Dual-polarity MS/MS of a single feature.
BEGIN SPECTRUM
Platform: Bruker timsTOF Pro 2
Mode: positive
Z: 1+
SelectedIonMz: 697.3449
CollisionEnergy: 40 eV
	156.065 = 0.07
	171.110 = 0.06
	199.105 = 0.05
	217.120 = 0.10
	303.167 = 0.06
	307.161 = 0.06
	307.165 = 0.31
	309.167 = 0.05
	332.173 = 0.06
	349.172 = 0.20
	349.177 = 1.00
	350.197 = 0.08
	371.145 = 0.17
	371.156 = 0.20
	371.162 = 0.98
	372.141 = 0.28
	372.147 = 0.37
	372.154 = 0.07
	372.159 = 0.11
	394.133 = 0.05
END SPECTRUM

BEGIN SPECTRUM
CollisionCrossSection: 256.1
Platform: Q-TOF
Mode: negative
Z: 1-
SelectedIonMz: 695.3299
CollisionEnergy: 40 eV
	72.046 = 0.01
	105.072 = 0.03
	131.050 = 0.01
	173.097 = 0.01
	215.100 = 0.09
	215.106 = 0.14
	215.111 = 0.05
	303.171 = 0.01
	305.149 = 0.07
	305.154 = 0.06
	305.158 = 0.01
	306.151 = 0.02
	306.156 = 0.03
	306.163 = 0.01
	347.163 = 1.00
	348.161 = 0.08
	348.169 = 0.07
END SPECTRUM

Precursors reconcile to 348.1688 from 697.3449 as [2M+H]+, 348.1686 from 695.3299 as [2M-H]-.
{"formula": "C18H24N2O5", "fragments": "from the [2M+H]+ precursor, 349.177 C18H25N2O5+; 307.165 C16H23N2O4+; 217.120 C9H17N2O4+; 156.065 C7H10NO3+", "smiles": "CC(=O)N(CC(=O)O)CC1CN(C(=O)Cc2ccccc2C)CCO1"}
